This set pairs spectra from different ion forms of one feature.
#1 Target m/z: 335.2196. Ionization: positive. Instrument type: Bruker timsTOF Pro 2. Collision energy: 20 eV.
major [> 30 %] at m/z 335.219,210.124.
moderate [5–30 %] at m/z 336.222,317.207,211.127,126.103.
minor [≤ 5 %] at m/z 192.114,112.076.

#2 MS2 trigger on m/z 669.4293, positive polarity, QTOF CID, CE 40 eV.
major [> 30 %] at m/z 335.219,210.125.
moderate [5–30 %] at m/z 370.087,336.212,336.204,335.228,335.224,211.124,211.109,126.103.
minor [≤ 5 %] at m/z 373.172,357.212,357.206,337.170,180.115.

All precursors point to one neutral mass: 334.2123 from 335.2196 as [M+H]+, 334.2110 from 669.4293 as [2M+H]+.
1. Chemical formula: C16H26N6O2
2. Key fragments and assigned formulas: from the [2M+H]+ precursor, 335.219 C16H27N6O2+, 210.125 C10H16N3O2+, 180.115 C9H14N3O+, 126.103 C6H12N3+
3. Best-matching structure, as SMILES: CCCn1c(C)nnc1CN1CCCC(O)(Cc2nc(C)no2)C1
